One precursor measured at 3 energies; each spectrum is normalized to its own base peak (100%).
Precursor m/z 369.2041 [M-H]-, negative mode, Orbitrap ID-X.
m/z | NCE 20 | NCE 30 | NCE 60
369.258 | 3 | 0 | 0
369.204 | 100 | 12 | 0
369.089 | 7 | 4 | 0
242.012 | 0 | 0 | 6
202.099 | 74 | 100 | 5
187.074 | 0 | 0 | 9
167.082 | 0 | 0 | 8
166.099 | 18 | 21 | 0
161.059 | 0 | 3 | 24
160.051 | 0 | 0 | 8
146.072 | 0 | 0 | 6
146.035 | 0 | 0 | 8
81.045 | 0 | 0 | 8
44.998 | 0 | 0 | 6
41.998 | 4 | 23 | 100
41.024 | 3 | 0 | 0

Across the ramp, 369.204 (C19H25N6O2-) is the base peak at the low end and 41.998 (CNO-) at the high end.
1. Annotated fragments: 202.099 C11H12N3O-, 166.099 C8H12N3O-, 41.998 CNO-
2. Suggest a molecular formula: C19H26N6O2
3. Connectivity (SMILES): Cc1nn(C)c(C)c1CC(=O)NC1CC(=O)N(C2CC2)C1c1ccnn1C
